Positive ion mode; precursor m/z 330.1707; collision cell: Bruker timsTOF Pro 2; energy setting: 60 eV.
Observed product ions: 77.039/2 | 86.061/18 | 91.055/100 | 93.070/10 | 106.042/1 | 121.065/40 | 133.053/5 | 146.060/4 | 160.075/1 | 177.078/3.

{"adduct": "[M+H]+", "formula": "C19H23NO4", "groups": "amide; methoxy; benzene ring; morpholine; furan", "smiles": "CCc1ccc(C2COCCN2C(=O)Cc2ccccc2OC)o1"}
